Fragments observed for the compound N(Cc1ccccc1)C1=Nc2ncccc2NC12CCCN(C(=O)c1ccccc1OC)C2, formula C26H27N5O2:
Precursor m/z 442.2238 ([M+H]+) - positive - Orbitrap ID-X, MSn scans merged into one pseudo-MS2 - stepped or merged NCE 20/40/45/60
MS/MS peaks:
MEDIUM, 5–30 %: m/z 51.023 77.038
TALL, > 30 %: m/z 63.023 92.026 95.049 135.044 174.102 442.223
